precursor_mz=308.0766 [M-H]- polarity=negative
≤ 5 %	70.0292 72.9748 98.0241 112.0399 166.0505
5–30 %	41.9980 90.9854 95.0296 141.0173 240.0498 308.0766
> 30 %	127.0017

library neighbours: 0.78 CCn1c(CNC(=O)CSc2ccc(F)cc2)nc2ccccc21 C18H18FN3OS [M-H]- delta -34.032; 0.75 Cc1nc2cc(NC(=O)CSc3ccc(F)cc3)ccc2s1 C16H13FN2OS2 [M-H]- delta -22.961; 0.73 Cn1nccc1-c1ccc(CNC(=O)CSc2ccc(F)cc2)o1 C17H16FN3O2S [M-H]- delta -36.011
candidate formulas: C9H15F4NO6 (+1.1 ppm), C15H16FNO3S (+1.2 ppm), C10H12ClN9O (-4.7 ppm), C11H15F3N3O2P (-4.9 ppm), C18H15NO2S (+4.9 ppm); 23 CHNOPSFCl formulas within 5 ppm
formula: C15H16FNO3S
diagnostic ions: 41.9980 = cyanate
rdbe: 8
smiles: CC(O)(CNC(=O)CSc1ccc(F)cc1)c1ccco1
instrument: Orbitrap ID-X
collision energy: merged NCE 20/30/60
